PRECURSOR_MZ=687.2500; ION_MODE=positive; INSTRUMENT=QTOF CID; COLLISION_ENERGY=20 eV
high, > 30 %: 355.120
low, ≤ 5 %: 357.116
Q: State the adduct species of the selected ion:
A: [2M+Na]+
Q: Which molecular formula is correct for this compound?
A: C16H20N4O2S
